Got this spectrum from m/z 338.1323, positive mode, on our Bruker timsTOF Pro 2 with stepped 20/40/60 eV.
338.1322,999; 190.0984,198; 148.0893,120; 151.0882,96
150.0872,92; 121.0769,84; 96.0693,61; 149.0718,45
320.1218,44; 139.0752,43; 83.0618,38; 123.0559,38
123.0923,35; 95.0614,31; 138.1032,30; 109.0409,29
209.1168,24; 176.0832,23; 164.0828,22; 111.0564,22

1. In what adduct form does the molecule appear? [M+H]+
2. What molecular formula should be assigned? C16H17F2N3O3
3. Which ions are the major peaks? 320.1218 C16H16F2N3O2+, 123.0559 C6H7N2O+, 96.0693 C5H8N2+, 83.0618 C4H7N2+
4. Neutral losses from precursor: H2O (water) to 320.1218
5. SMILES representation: c1(C2OCCC2NC(=O)COc2ccc(F)cc2F)nccn1C
